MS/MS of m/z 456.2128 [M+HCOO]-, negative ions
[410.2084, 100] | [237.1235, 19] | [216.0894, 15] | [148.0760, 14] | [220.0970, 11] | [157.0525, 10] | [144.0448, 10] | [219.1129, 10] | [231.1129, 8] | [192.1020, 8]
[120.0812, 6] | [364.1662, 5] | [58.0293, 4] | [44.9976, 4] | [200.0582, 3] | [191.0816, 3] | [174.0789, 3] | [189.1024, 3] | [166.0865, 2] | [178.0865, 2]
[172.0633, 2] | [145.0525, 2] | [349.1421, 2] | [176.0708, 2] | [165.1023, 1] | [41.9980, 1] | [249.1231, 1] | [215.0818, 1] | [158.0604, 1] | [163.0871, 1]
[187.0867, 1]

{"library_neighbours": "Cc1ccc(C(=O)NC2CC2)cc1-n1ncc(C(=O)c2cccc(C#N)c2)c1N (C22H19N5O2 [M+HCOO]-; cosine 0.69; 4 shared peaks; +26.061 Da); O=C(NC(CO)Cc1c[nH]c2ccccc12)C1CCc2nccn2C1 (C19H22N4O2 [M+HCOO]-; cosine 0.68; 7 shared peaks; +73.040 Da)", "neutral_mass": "411.2158", "formula": "C23H29N3O4", "class": "Indoles and derivatives", "name": "ETHYL 5-(2-{[2-(5-METHOXY-1H-INDOL-3-YL)ETHYL]CARBAMOYL}ETHYL)-2,4-DIMETHYL-1H-PYRROLE-3-CARBOXYLATE", "smiles": "CCOC(=O)c1c(C)[nH]c(CCC(=O)NCCc2c[nH]c3ccc(OC)cc23)c1C", "instrument": "Orbitrap ID-X", "collision_energy": "stepped or merged NCE 15/20/60"}
